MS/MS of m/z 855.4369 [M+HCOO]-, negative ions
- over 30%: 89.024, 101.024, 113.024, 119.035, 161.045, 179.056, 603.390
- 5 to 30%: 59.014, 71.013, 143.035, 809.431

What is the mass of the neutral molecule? 810.4402. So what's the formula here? C42H66O15. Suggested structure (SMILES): CC1CCC2(C(=O)OC3OC(CO)C(O)C(O)C3O)CCC3(C(=O)O)C(=CCC4C5(C)CCC(OC6OC(CO)C(O)C(O)C6O)C(C)(C)C5CCC43C)C2C1C. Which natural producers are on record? Tetraena coccinea, Tetraena gaetula, Guettarda platypoda, Mussaenda pubescens and others. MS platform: Orbitrap ID-X. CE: 15% (normalized).
